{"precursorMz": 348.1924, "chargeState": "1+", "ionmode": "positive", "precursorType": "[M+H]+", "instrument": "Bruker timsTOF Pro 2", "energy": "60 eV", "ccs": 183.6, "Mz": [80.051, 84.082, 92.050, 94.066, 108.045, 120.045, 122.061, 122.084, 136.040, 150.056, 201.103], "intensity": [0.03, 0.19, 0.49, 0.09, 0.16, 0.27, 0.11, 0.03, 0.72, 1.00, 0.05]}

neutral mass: 347.1845
formula: C18H25N3O4
fragments: 150.056 C8H8NO2+, 136.040 C7H6NO2+, 120.045 C7H6NO+, 92.050 C6H6N+, 84.082 C5H10N+
smiles: COc1nc(C)ccc1C(=O)N1CCCCC1C(=O)N1CCOCC1
